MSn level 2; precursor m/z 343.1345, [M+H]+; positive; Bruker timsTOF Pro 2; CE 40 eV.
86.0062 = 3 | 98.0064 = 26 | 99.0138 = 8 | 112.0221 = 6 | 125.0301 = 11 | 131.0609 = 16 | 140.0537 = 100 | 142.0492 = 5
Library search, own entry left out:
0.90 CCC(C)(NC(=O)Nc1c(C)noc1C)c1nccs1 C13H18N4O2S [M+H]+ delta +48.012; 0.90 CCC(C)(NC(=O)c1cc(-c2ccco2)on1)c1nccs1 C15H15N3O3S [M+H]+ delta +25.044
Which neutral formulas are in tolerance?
C13H19FN6O2S (-0.6 ppm), C16H18N6OS (+2.8 ppm), C17H19N4O2P (+7.8 ppm); 73 CHNOPSFCl formulas within 10 ppm
Formula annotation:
C16H18N6OS
SMILES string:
CCC(C)(NC(=O)Cc1ccc(-n2cnnn2)cc1)c1nccs1
Name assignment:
2-[4-(1H-1,2,3,4-tetrazol-1-yl)phenyl]-N-[2-(1,3-thiazol-2-yl)butan-2-yl]acetamide
